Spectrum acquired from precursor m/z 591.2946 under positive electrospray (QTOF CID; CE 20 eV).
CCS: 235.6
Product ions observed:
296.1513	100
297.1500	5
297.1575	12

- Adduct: [2M+H]+
- Provide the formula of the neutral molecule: C16H17N5O
- Parent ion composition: C32H35N10O2+
